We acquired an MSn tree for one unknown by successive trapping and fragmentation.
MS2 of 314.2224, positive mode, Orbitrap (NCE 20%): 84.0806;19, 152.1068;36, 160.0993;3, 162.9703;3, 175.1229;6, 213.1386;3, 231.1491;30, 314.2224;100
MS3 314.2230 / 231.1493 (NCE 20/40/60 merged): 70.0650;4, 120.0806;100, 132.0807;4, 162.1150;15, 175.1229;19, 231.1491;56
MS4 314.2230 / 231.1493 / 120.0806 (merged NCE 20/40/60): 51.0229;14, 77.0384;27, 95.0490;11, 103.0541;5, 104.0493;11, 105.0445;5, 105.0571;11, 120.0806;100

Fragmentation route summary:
C19H28N3O+, minus C5H9N gives C14H19N2O+, minus C6H9NO gives C8H10N+
{"adduct": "[M+H]+", "formula": "C19H27N3O", "smiles": "C(#CCN1CCN(c2ccccc2)CC1)COC1CCNCC1"}
